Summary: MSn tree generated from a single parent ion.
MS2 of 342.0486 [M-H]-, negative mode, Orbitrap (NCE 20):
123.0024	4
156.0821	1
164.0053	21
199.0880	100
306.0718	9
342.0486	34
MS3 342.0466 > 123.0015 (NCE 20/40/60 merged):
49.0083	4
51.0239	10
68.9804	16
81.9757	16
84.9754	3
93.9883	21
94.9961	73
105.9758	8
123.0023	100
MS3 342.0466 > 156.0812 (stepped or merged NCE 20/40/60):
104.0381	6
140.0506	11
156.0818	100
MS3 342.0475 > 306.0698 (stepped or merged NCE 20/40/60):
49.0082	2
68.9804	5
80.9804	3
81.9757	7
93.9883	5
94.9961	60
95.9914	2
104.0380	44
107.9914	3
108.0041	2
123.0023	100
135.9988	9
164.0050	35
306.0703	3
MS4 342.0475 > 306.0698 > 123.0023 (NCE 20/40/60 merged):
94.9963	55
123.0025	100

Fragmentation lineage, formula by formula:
C17H13ClN3OS- -(C12H10ClNO)-> C5H3N2S-
C17H13ClN3OS- -(C6H3ClN2OS)-> C11H10N-
C17H13ClN3OS- -(ClH)-> C17H12N3OS- -(C12H9NO)-> C5H3N2S-
- Formula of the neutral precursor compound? C17H14ClN3OS
- Inferred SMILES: O=C(CNc1cccc2ccccc12)NN=Cc1ccc(Cl)s1
